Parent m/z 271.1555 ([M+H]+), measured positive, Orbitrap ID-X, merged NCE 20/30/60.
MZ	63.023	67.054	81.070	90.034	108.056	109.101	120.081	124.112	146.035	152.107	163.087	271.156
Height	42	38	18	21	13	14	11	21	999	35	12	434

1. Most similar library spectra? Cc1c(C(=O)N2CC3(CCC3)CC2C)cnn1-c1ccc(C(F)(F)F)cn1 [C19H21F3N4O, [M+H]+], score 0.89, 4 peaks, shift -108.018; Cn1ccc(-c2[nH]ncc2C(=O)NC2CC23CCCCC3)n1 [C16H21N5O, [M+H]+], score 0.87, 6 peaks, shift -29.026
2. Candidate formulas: C15H18N4O (+0.6 ppm), C15H26S2 (+2.3 ppm), C7H22N6O3S (+3.0 ppm); 6 CHNOPSFCl formulas within 5 ppm
3. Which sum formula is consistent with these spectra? C15H18N4O
4. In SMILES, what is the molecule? O=C(c1cnn2ncccc12)N1CCC2(CCC2)CC1
